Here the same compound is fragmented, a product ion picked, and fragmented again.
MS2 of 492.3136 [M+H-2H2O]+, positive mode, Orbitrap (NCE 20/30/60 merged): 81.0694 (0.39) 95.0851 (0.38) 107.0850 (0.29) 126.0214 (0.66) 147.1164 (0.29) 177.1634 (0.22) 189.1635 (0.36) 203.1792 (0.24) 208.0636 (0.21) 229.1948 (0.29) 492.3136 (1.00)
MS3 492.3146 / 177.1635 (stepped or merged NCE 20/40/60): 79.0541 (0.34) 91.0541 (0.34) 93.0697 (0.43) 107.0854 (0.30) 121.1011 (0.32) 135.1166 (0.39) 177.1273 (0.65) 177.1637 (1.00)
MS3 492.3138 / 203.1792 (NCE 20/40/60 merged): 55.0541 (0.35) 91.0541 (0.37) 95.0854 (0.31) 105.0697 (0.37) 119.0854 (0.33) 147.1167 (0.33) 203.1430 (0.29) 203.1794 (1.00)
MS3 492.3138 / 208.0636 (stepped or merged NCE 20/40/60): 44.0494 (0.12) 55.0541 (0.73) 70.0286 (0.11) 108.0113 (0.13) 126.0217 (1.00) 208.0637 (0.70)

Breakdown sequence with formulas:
C28H46NO4S+, minus C15H25NO4S gives C13H21+
C28H46NO4S+, minus C13H23NO4S gives C15H23+
C28H46NO4S+, minus C21H32 gives C7H14NO4S+
1. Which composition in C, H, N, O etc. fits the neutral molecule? C28H49NO6S
2. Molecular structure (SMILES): CCC1C(O)C2C3CCC(C(C)CCC(=O)NCCS(=O)(=O)O)C3(C)CCC2C2(C)CCC(O)CC12
3. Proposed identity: Tauro-Obeticholic acid
